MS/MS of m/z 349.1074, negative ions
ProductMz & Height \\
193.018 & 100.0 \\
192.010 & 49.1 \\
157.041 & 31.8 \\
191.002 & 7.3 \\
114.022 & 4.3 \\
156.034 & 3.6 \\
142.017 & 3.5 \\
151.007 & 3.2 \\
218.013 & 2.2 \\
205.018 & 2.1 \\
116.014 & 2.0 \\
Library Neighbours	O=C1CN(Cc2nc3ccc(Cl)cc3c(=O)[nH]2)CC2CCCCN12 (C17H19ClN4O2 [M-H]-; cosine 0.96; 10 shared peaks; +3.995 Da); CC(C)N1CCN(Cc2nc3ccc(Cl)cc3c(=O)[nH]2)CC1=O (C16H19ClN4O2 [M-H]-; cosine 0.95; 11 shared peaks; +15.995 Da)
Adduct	[M-H]-
Formula	C16H19ClN4O3
Precursor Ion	C16H18ClN4O3-
Groups	lactam, methoxy, tertiary amine, benzene ring, piperazine, pyrimidine, aryl chloride
Smiles	COCCN1CCN(Cc2nc3ccc(Cl)cc3c(=O)[nH]2)CC1=O
Instrument	Bruker timsTOF Pro 2
Collision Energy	60 eV
Ccs	184.4
